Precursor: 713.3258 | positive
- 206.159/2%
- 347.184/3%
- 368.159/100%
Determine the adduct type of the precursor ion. [2M+Na]+. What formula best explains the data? C18H23N3O4. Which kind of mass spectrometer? Bruker timsTOF Pro 2. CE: 60 eV. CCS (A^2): 268.4.
